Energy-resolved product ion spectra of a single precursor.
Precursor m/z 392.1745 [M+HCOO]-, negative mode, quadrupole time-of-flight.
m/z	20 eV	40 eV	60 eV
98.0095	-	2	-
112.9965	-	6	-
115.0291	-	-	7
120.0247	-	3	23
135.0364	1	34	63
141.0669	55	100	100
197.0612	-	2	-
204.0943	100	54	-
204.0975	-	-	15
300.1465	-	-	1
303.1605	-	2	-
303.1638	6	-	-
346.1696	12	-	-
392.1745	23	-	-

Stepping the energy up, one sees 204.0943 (C11H11FN3-) lose its lead to 141.0669 (C6H9N2O2-).
Q: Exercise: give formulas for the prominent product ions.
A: 346.1696 C17H21FN5O2-, 204.0943 C11H11FN3-, 141.0669 C6H9N2O2-, 135.0364 C7H4FN2-, 120.0247 C7H3FN-
Q: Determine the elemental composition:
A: C17H22FN5O2
Q: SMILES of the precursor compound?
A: CCCC(NC(N)=O)C(=O)N1CCN(c2cccc(F)c2C#N)CC1
